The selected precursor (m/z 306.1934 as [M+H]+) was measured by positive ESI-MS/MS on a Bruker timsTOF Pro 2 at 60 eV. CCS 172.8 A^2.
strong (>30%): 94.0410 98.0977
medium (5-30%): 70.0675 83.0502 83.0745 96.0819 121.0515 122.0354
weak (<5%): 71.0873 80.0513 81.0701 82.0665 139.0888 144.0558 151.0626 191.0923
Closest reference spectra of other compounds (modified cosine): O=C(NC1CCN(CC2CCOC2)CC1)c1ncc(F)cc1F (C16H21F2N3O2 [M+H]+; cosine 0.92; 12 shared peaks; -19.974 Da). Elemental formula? C15H23N5O2. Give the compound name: 3-amino-N-{1-[(oxolan-3-yl)methyl]piperidin-4-yl}pyrazine-2-carboxamide. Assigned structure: C1CC(CN2CCC(NC(=O)c3nccnc3N)CC2)CO1.
